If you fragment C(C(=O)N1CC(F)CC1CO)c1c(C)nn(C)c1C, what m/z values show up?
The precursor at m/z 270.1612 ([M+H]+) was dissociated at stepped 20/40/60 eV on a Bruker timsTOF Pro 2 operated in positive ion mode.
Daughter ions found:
strong (>30%): 123.093 270.162 [C13H21FN3O2+]
medium (5-30%): 82.066 [C5H8N+] 151.087
weak (<5%): 102.072 [C5H9FN+] 120.083 [C5H11FNO+] 169.098
